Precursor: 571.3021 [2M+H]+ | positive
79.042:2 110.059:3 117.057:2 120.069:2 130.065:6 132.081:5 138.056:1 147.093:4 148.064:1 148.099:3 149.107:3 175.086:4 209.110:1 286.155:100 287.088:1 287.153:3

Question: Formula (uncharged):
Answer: C16H19N3O2
Question: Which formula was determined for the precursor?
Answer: C32H39N6O4+
Question: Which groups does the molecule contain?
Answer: amide, pyridine, pyrrolidine
Question: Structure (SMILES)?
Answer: Cc1noc(C)c1CC(=O)N1CCCC1c1ccncc1
Question: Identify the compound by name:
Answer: 2-(3,5-dimethyl-1,2-oxazol-4-yl)-1-[2-(pyridin-4-yl)pyrrolidin-1-yl]ethan-1-one
Question: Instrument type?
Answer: Bruker timsTOF Pro 2
Question: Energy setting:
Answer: 60 eV
Question: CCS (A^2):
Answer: 229.3
